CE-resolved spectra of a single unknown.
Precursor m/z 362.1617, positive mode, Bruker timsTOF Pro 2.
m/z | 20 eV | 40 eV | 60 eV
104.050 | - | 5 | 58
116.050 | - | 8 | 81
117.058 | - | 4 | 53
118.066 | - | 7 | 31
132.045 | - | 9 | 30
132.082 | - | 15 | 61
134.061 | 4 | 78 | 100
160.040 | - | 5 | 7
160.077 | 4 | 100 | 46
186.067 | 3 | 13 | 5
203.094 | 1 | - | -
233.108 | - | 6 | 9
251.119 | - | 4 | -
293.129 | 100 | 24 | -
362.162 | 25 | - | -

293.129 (C18H17N2O2+) rules the low-energy spectrum, and 134.061 (C8H8NO+) rules the high-energy one.
Adduct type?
[M+H]+
Major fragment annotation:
293.129 C18H17N2O2+, 186.067 C10H8N3O+, 160.077 C10H10NO+, 134.061 C8H8NO+, 132.082 C9H10N+, 132.045 C8H6NO+, 118.066 C8H8N+, 117.058 C8H7N+
Which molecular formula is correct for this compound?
C20H19N5O2
Suggested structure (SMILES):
O=C(NC1CC(=O)N(c2ccccc2)C1)c1ccccc1Cn1cncn1
